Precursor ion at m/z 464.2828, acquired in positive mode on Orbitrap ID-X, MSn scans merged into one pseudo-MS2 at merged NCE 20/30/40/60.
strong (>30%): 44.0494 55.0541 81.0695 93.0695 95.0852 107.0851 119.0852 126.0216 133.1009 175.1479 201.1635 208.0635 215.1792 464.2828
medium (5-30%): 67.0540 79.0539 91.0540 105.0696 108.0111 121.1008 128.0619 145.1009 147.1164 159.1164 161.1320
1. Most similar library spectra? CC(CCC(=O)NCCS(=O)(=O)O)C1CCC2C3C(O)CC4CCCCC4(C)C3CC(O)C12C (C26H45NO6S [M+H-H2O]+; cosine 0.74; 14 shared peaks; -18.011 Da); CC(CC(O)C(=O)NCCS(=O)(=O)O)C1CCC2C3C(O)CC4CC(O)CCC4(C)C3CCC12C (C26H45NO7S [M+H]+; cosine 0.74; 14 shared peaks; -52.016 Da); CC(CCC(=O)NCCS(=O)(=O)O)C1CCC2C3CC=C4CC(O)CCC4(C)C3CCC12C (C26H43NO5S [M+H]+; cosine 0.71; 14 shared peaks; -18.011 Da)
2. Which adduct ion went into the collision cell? [M+H-2H2O]+
3. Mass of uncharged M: 499.2968
4. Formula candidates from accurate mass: C26H45NO6S (-0.2 ppm), C24H39F2N5O4 (-0.7 ppm), C26H46Cl2F3N (+1.4 ppm), C23H44ClF2N3O4 (-4.4 ppm); 52 CHNOPSFCl formulas within 5 ppm
5. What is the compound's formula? C26H45NO6S
6. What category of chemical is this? Steroids and steroid derivatives / Bile acids, alcohols and derivatives
7. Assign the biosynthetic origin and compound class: Terpenoids / Steroids / Cholane steroids
8. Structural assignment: CC(CCC(=O)NCCS(=O)(=O)O)C1CCC2C3C(O)CC4CC(O)CCC4(C)C3CCC12C
